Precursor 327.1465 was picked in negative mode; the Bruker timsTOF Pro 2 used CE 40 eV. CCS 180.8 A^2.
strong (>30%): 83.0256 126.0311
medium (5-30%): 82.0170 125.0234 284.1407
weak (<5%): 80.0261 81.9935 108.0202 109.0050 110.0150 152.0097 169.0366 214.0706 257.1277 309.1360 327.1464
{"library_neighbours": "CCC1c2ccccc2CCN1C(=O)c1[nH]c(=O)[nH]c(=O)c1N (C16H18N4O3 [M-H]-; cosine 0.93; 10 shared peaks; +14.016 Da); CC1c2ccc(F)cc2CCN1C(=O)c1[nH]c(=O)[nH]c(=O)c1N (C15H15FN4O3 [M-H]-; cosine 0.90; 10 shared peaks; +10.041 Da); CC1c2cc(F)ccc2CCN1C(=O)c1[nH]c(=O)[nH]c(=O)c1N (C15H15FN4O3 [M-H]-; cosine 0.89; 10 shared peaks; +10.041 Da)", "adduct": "[M-H]-", "formula": "C17H20N4O3", "precursor_ion": "C17H19N4O3-", "fragments": "284.1407 C16H18N3O2-; 126.0311 C4H4N3O2-; 108.0202 C4H2N3O-; 83.0256 C3H3N2O-; 82.0170 C3H2N2O-", "smiles": "CCCC1c2ccccc2CCN1C(=O)c1[nH]c(=O)[nH]c(=O)c1N"}
